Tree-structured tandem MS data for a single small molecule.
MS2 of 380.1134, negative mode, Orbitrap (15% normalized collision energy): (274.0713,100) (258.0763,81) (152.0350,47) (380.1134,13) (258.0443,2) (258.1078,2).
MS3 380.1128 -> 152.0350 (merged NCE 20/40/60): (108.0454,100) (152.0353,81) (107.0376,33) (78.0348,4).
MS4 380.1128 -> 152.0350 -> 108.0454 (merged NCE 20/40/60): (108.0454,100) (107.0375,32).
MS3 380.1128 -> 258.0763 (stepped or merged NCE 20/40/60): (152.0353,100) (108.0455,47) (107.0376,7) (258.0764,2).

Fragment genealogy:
C21H18NO6- -(C14H12O3)-> C7H6NO3- -(CO2)-> C6H6NO-
C21H18NO6- -(C7H6O2)-> C14H12NO4-
Q: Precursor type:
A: [M-H]-
Q: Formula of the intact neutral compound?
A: C21H19NO6
Q: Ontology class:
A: Benzenoids > Benzene and substituted derivatives > Phenylmethylamines
Q: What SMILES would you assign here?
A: O=C(O)c1cc(N(Cc2ccccc2O)Cc2cc(O)ccc2O)ccc1O
Q: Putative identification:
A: Lavendustin A
